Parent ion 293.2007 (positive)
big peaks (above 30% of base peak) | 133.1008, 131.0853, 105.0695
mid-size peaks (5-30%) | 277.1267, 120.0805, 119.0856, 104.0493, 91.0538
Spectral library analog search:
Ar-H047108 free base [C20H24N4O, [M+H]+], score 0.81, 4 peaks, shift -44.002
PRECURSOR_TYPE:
[M+H-H2O]+
Formula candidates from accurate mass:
C10H24F2N8O (-0.4 ppm), C20H26N2O (-1.7 ppm), C15H26F4N2 (+2.5 ppm), C13H23FN8 (+3.3 ppm); 6 CHNOPSFCl formulas within 5 ppm
Elemental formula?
C20H26N2O
Assign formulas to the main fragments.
133.1008 C10H13+, 131.0853 C10H11+, 105.0695 C8H9+
What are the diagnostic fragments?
91.0538 = benzyl/tropylium
Structure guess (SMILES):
Cc1ccc(C(O)CN2CCN(c3ccccc3)CC2)c(C)c1
Which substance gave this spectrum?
1-(2,4-DIMETHYLPHENYL)-2-(4-PHENYLPIPERAZIN-1-YL)ETHAN-1-OL
Which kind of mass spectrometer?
Orbitrap ID-X
Which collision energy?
NCE 60%
